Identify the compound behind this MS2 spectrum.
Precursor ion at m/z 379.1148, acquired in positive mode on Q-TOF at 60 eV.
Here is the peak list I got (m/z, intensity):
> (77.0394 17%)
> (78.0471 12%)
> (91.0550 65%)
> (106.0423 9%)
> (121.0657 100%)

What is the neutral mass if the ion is [M+H]+? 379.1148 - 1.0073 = 378.1075 Da.
Formula: C18H22N2O3S2, +0.9 ppm, RDBE 9 (one of 148 candidates at 10 ppm).
Can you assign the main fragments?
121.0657 C8H9O+, loss of C10H14N2O2S2
106.0423 C7H6O+, loss of C11H17N2O2S2
91.0550 C7H7+, loss of C11H16N2O3S2; benzyl/tropylium
78.0471 C6H6+, loss of C12H17N2O3S2
77.0394 C6H5+, loss of C12H18N2O3S2; phenyl
Conclusion: 2-{[(3-methoxyphenyl)methyl]sulfanyl}-5-(piperidine-1-sulfonyl)pyridine, C18H22N2O3S2, COc1cccc(CSc2ccc(S(=O)(=O)N3CCCCC3)cn2)c1.
Alternative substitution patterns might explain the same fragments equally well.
